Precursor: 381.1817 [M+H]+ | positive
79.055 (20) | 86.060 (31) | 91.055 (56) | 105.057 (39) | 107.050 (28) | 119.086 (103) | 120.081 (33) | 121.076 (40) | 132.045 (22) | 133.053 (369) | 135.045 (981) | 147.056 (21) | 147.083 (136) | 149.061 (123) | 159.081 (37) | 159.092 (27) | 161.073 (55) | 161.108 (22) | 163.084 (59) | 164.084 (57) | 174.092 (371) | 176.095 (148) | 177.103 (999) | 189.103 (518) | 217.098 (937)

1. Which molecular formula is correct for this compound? C22H24N2O4
2. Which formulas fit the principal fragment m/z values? 217.098 C12H13N2O2+; 189.103 C11H13N2O+; 177.103 C10H13N2O+; 176.095 C10H12N2O+; 174.092 C11H12NO+; 147.083 C10H11O+; 135.045 C8H7O2+; 133.053 C8H7NO+
3. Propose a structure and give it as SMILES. CC1(C)Cc2cccc(OCC(=O)Nc3ccc(N4CCCC4=O)cc3)c2O1
4. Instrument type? Bruker timsTOF Pro 2
5. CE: 40 eV
6. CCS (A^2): 201.1
